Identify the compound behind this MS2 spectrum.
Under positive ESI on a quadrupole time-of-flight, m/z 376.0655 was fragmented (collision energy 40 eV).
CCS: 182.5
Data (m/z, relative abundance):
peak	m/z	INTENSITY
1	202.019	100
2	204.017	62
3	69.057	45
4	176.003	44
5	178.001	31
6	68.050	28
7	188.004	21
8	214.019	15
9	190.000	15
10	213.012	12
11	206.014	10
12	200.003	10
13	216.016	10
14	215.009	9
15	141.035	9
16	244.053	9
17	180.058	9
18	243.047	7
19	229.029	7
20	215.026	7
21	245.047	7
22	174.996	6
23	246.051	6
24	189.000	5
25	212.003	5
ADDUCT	[M+H]+
FORMULA	C15H19Cl2N3O2S
SMILES	N#CCCCS(=O)(=O)N1CCCN(c2ccc(Cl)c(Cl)c2)CC1
